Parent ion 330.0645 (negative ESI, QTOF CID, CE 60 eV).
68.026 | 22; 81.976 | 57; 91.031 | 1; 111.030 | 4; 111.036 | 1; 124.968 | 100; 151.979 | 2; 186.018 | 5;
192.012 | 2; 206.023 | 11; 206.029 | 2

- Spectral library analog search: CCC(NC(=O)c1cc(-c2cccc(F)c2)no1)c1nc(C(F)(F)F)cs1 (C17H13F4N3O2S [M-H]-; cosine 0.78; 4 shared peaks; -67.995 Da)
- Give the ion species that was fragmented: [M-H]-
- Exact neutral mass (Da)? 331.0715
- Suggest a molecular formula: C12H12F3N5OS
- Precursor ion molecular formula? C12H11F3N5OS-
- The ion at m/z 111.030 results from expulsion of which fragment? C9H8F3NS
- Double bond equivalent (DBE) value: 8
- Which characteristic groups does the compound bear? amide; piperidine; thiazole; trifluoromethyl
- Putative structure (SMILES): O=C(c1c[nH]nn1)N1CCCC(c2nc(C(F)(F)F)cs2)C1
